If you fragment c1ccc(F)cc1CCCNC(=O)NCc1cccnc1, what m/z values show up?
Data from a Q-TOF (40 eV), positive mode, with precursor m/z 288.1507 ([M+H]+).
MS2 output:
* 80.050 20
* 92.050 106
* 93.057 168
* 107.060 24
* 109.045 50
* 109.076 53
* 135.056 999
